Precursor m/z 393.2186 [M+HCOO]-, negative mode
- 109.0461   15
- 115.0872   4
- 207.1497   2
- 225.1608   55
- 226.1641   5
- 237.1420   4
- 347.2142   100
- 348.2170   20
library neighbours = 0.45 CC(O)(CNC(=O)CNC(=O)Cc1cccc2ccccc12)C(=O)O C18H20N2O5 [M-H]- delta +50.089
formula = C20H29FN2O2
precursor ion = C21H30FN2O4-
smiles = CC(C)C(NC(=O)C1CCCCC1)C(=O)NCCc1cccc(F)c1
instrument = Bruker timsTOF Pro 2
collision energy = 20/40/60 eV combined
ccs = 197.7
